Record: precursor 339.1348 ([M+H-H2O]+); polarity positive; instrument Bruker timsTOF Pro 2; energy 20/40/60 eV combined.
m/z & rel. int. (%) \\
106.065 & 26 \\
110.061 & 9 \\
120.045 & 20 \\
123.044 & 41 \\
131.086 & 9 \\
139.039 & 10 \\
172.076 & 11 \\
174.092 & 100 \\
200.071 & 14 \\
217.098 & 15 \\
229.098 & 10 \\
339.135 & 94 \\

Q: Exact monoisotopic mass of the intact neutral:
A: 356.1372
Q: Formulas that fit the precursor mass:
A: C19H20N2O5 (+2.4 ppm), C18H25ClO5 (-2.7 ppm), C9H18F6N6O2 (-4.1 ppm); 79 CHNOPSFCl formulas within 10 ppm
Q: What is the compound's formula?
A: C19H20N2O5
Q: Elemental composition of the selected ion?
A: C19H19N2O4+
Q: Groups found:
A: carboxylic acid; amide; lactam; benzene ring; furan
Q: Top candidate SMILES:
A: Cc1oc(CNC(=O)Cc2ccc(N3CCCC3=O)cc2)cc1C(=O)O
